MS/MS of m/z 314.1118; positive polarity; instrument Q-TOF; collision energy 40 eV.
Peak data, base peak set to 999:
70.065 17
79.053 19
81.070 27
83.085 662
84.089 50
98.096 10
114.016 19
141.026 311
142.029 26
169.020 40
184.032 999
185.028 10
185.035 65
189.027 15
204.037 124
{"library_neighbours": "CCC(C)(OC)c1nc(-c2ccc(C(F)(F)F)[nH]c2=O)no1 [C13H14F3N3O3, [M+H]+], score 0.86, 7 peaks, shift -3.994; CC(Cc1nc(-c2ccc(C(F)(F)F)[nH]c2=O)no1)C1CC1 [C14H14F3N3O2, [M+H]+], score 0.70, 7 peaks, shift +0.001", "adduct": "[M+H]+", "formula": "C14H14F3N3O2", "fragments": "204.037 C10H4F2N3+, 184.032 C7H4F2N3O+, 83.085 C6H11+", "rdbe": "8", "smiles": "CC(c1nc(-c2ccc(C(F)(F)F)[nH]c2=O)no1)C1CCC1"}
